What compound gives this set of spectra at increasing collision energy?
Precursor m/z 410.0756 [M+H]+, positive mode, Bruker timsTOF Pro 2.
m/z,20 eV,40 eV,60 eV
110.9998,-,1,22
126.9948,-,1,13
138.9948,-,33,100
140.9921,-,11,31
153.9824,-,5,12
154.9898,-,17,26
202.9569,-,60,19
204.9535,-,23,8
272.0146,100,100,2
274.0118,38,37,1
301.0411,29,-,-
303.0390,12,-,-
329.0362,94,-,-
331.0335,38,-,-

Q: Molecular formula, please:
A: C15H18ClF2N3O4S
Q: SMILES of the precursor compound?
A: O=C(CNC(=O)c1cc(S(=O)(=O)N2CCCC2)ccc1Cl)NCC(F)F
